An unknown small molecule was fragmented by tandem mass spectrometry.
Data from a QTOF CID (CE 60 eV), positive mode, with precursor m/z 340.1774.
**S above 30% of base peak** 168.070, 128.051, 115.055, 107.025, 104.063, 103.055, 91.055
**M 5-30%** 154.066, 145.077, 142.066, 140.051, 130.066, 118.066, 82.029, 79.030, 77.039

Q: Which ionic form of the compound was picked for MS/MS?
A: [M+H]+
Q: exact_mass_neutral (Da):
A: 339.1695
Q: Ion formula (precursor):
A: C18H22N5O2+
Q: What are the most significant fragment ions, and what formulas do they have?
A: 128.051 C9H6N+; 115.055 C9H7+; 104.063 C8H8+; 103.055 C8H7+; 91.055 C7H7+
Q: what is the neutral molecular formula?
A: C18H21N5O2
Q: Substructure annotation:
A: tertiary amine; aniline nitrogen; benzene ring; morpholine; pyrimidine
Q: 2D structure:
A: c12c(C)noc1ncnc2NCC(c1ccccc1)N1CCOCC1
